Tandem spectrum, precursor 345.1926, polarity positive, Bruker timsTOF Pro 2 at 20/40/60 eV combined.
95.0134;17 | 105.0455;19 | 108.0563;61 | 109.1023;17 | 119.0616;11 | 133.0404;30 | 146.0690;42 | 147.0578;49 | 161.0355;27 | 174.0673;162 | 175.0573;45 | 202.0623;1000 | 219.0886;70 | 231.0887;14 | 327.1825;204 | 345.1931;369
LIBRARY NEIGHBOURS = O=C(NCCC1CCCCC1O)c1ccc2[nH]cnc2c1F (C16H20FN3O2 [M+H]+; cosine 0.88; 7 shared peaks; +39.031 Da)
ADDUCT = [M+H]+
FORMULA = C18H24N4O3
PRECURSOR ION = C18H25N4O3+
SMILES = Cn1cc(-n2cc(C(=O)NCCC3CCCCC3O)ccc2=O)cn1
